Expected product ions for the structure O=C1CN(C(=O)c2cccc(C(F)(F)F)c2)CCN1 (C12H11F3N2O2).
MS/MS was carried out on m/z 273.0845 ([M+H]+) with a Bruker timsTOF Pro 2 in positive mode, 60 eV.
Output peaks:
Dominant (30-100%): 145.026 [C7H4F3+]
Intermediate (5-30%): 173.024, 95.030
Minor (0-5%): 125.020 [C7H3F2+], 75.023 [C6H3+]
CCS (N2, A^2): 160.1
